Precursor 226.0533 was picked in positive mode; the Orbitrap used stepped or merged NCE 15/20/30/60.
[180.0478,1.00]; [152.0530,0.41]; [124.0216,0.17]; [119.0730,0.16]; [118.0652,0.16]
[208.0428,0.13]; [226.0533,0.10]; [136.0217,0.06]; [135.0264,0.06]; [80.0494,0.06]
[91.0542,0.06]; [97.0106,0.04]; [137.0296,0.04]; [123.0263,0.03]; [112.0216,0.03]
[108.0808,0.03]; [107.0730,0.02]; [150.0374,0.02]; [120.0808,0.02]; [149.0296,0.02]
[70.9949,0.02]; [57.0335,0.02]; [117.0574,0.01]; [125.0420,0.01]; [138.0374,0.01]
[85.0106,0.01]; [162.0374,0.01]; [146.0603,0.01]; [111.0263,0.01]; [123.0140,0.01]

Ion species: [M+H]+
Neutral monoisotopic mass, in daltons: 225.0460
Formulas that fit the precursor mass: C10H11NO3S (+0.3 ppm), C8H5F2N5O (-0.9 ppm), C10H9ClFN3 (-3.9 ppm), C5H12ClN5OS (+4.1 ppm), C11H4FN5 (+4.2 ppm); 7 CHNOPSFCl formulas within 5 ppm
Formula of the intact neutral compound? C10H11NO3S
What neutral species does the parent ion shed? CH2O2 (formic acid (or H2O + CO)) to 180.0478
How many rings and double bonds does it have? 6
Please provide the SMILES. c1csc2c1N(CC(=O)O)C(=O)CCC2
Name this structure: 2-{5-oxo-4H,5H,6H,7H,8H-thieno[3,2-b]azepin-4-yl}acetic acid
